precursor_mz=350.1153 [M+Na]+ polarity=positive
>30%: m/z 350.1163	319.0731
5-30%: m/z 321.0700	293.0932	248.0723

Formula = C14H21N3O4S
Fragments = 319.0731 C13H16N2NaO4S+, 293.0932 C12H18N2NaO3S+, 248.0723 C11H15NNaO2S+
Rdbe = 6
Smiles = CNC(=O)NC(=O)CNc1cccc(CS(=O)(=O)C(C)C)c1
Instrument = Bruker timsTOF Pro 2
Collision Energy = 20 eV
Ccs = 173.5
